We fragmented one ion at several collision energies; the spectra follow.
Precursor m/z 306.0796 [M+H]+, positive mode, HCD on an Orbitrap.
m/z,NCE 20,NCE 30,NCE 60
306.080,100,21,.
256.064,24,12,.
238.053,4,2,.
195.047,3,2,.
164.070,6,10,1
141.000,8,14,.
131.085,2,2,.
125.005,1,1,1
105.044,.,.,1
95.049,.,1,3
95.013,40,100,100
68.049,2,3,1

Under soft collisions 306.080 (C15H16NO4S+) leads; under hard collisions 95.013 (C5H3O2+) leads.
Give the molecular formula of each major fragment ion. 164.070 C9H10NO2+, 141.000 C6H5O2S+, 95.013 C5H3O2+. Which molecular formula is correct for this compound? C15H15NO4S. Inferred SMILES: O=C(c1ccco1)N1CCC(S(=O)(=O)c2ccccc2)C1.
